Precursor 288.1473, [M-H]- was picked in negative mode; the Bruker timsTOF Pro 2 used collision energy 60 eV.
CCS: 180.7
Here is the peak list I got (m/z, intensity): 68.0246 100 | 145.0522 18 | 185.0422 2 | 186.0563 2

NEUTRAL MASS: 289.1539
CANDIDATE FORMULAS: C9H22F3N5S (-0.8 ppm), C14H19N5O2 (+2.4 ppm), C9H20ClN9 (+5.4 ppm); 12 CHNOPSFCl formulas within 10 ppm
FORMULA: C14H19N5O2
FRAGMENTS: 145.0522 C7H5N4-, 68.0246 C2H2N3-
GROUPS: amide, alcohol, pyridine
SMILES: c1ncn(-c2ccc(C(=O)NC(C)(C)C(C)(C)O)cn2)n1
